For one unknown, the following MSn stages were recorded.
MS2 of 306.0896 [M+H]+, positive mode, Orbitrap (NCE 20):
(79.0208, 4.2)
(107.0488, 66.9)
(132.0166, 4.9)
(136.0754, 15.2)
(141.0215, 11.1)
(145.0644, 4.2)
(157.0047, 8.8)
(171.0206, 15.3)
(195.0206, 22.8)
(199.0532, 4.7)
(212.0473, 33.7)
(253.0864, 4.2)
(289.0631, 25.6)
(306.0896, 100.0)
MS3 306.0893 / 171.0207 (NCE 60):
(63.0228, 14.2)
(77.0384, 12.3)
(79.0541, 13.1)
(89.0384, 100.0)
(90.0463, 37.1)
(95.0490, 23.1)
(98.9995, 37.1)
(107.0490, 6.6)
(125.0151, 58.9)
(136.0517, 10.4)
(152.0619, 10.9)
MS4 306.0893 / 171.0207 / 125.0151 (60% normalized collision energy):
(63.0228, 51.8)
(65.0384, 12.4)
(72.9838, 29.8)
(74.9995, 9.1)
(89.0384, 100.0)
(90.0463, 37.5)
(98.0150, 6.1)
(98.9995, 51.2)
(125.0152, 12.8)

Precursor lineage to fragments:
C16H17ClNO3+, minus C8H9NO gives C8H8ClO2+, minus CH2O2 gives C7H6Cl+
Question: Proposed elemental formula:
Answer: C16H16ClNO3
Question: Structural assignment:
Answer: C1Cc2c(cc(O)c(O)c2Cl)C(c2ccc(O)cc2)CN1
Question: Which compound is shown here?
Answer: fenoldopam
